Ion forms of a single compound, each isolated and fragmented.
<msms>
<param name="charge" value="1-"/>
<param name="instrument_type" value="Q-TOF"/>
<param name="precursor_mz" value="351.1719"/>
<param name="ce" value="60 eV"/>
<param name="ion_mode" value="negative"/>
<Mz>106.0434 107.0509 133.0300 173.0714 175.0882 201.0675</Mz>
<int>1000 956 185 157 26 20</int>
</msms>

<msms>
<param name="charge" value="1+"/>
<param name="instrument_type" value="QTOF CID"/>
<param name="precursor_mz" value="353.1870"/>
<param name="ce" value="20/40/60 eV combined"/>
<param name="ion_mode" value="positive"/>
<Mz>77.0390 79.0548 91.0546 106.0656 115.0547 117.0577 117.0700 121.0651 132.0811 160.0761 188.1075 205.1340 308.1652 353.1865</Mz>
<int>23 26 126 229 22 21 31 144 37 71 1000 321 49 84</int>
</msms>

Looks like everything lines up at 352.1792 from 351.1719 as [M-H]-, 352.1797 from 353.1870 as [M+H]+ neutral.
1. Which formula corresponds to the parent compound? C21H24N2O3
2. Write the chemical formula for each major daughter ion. from the [M+H]+ precursor, 205.1340 C12H17N2O+; 188.1075 C12H14NO+; 121.0651 C8H9O+; 106.0656 C7H8N+; 91.0546 C7H7+
3. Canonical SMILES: c1(NC(=O)C2CCC2)cccc(CNC(=O)Cc2ccccc2OC)c1
4. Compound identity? N-(3-{[2-(2-methoxyphenyl)acetamido]methyl}phenyl)cyclobutanecarboxamide
